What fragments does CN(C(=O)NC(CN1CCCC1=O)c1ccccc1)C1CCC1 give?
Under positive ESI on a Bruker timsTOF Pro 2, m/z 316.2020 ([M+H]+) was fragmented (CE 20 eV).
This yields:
+ up to 5%: 187.124 [C12H15N2+] | ++ 5 to 30%: 86.098 [C5H12N+] / 231.113 [C13H15N2O2+] | +++ over 30%: 188.108 [C12H14NO+]
Collision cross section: 176.7
